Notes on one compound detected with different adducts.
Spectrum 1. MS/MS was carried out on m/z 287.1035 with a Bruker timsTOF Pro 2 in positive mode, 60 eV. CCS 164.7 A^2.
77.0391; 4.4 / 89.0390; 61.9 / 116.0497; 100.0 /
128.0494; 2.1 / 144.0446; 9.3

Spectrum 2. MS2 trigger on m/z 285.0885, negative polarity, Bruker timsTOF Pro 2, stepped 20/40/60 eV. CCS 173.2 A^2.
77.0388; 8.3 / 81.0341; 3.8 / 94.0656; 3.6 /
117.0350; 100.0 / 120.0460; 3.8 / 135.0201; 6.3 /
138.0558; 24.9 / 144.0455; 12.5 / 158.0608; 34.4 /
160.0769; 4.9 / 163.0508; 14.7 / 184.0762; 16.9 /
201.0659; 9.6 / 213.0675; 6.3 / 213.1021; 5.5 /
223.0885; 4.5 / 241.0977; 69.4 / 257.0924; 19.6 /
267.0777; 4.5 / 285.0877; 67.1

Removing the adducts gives 286.0962 from 287.1035 as [M+H]+; 286.0958 from 285.0885 as [M-H]-.
formula	C15H14N2O4
fragments	from the [M+H]+ precursor, 144.0446 C9H6NO+; 116.0497 C8H6N+; 77.0391 C6H5+
smiles	O=C(O)CN(C(=O)c1coc(-c2ccccc2)n1)C1CC1
